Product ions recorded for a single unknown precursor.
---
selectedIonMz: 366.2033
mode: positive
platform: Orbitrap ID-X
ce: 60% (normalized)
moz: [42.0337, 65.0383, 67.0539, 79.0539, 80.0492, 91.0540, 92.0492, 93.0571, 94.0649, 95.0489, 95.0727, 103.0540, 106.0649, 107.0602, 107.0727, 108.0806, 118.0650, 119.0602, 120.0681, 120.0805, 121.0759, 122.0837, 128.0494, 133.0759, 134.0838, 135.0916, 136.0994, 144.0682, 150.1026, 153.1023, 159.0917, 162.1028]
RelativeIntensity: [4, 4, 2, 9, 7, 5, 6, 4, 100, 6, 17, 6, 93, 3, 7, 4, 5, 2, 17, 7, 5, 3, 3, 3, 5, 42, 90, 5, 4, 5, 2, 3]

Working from [M+H]+: M = 366.2033 - 1.0073 = 365.1960 Da.
Elemental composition C19H23N7O (-1.1 ppm, RDBE 12), picked from 21 formulas within 5 ppm.
Which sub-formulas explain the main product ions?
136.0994 C8H12N2+, loss of C11H12N5O
135.0916 C8H11N2+, loss of C11H13N5O
120.0681 C7H8N2+, loss of C12H16N5O
106.0649 C7H8N+, loss of C12H16N6O
94.0649 C6H8N+, loss of C13H16N6O
Substructure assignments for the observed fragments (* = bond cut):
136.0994 *Cc1cccc(N(C)C)n1
135.0916 *Cc1cccc(N(C)C)n1
120.0681 *c1cccc(N(C)C)n1
94.0649 *Cc1cccc(*)n1
Output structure Cc1nnnn1C(Cc1ccccc1)C(=O)NCc1cccc(N(C)C)n1, formula C19H23N7O.
